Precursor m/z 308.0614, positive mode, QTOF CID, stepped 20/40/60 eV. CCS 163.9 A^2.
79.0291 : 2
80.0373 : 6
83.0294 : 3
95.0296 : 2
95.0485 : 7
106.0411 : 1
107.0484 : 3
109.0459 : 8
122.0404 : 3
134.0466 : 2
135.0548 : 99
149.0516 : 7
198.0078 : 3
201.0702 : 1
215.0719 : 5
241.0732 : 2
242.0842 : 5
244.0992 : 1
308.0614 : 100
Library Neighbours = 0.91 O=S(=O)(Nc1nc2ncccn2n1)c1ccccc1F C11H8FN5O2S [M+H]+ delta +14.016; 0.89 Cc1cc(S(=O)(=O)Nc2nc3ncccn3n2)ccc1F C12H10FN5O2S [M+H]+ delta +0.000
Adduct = [M+H]+
Neutral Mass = 307.0539
Candidate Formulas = C12H10FN5O2S (+0.7 ppm), C13H19Cl2NOS (-7.5 ppm), C10H9F4N5S (+8.6 ppm); 62 CHNOPSFCl formulas within 10 ppm
Formula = C12H10FN5O2S
Fragments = 109.0459 C7H6F+
Diagnostic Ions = 109.0459 = fluorobenzyl
Groups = sulfonamide; benzene ring; pyrimidine; aryl fluoride
Smiles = Cc1c(F)cccc1S(=O)(=O)Nc1nc2ncccn2n1
